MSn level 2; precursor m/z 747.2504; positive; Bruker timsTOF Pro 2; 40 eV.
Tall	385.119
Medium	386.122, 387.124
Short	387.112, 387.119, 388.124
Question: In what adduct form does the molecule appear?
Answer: [2M+Na]+
Question: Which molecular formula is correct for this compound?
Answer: C18H22N2O4S
